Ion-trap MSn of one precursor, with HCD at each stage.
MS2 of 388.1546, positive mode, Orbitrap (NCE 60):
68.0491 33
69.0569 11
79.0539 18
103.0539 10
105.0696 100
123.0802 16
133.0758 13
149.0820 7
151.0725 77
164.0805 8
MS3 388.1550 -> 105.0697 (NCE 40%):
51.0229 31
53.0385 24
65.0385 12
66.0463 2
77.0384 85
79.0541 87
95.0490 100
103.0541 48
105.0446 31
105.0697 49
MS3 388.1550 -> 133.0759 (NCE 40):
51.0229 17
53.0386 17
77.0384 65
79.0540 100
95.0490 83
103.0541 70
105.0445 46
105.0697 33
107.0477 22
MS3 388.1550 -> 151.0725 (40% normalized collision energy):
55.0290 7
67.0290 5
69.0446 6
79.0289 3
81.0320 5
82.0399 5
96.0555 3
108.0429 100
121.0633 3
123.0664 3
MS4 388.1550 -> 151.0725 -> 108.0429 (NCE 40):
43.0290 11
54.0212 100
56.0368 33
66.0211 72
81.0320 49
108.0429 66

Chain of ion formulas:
C17H22N7O2S+ -(C9H13N7O2S)-> C8H9+
C17H22N7O2S+ -(C12H15NO2S)-> C5H7N6+ -(CH3N2)-> C4H4N4+
ADDUCT	[M+H]+
FORMULA	C17H21N7O2S
SMILES	Cc1ccc(S(=O)(=O)N2CCN(c3ncnc4c3nnn4C)CC2)c(C)c1
